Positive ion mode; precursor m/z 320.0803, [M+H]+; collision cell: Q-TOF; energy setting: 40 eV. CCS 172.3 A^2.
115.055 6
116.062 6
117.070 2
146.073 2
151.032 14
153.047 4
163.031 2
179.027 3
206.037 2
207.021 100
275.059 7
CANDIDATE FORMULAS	C15H14ClN3O3 (+2.1 ppm), C13H10FN5O4 (+4.2 ppm), C8H8F3N9O2 (-7.2 ppm), C13H13ClF3N3O (+9.7 ppm); 68 CHNOPSFCl formulas within 10 ppm
FORMULA	C15H14ClN3O3
PRECURSOR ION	C15H15ClN3O3+
FRAGMENTS	207.021 C11H8ClO2+, 151.032 C9H8Cl+, 116.062 C9H8+
SMILES	CCc1nonc1NC(=O)c1oc2cc(C)c(Cl)cc2c1C
